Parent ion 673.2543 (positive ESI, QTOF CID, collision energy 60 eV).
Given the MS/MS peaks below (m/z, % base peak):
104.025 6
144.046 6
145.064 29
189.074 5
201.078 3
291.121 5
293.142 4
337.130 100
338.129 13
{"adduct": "[2M+H]+", "formula": "C18H16N4O3", "fragments": "337.130 C18H17N4O3+, 293.142 C17H17N4O+, 144.046 C9H6NO+", "smiles": "O=C(NCC(C(=O)O)c1ccccc1)c1ccc(-n2ccnn2)cc1"}
